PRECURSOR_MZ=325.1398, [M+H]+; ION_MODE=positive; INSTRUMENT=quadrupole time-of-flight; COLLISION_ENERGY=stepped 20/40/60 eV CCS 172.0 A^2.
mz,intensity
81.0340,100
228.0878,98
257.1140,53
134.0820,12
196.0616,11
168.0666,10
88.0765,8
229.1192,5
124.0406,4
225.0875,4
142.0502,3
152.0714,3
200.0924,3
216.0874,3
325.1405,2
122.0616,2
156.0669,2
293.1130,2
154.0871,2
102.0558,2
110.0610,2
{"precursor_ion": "C15H21N2O6+", "fragments": "257.1140 C11H17N2O5+; 228.0878 C10H14NO5+; 196.0616 C9H10NO4+; 134.0820 C5H12NO3+; 81.0340 C5H5O+", "formula": "C15H20N2O6", "groups": "carboxylic acid, amide, lactam, methoxy, furan", "smiles": "COCCN(CC(=O)O)C(=O)C1CC(=O)N(Cc2ccco2)C1"}
